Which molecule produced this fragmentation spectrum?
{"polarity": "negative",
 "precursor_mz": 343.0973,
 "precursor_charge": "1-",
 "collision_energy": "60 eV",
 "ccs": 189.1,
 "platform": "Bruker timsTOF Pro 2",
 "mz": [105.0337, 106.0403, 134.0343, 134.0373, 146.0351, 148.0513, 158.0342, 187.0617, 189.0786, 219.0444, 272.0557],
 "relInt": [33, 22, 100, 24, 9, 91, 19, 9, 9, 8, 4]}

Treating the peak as [M-H]- leaves a neutral of 343.0973 + 1.0073 = 344.1046 Da.
Formula: C17H17ClN4O2, +1.7 ppm, RDBE 11 (one of 91 candidates at 10 ppm).
Annotated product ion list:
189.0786 C9H9N4O-, loss of C8H7ClO
187.0617 C9H7N4O-, loss of C8H9ClO
158.0342 C8H4N3O-, loss of C9H12ClNO
148.0513 C7H6N3O-, loss of C10H10ClNO
134.0343 C6H4N3O-, loss of C11H12ClNO
106.0403 C5H4N3-, loss of C12H12ClNO2
105.0337 C7H5O-, loss of C10H11ClN4O
The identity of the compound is Cc1c(Cl)cccc1C(=O)Nc1ccc(N2CCNC(=O)C2)nc1, formula C17H17ClN4O2.
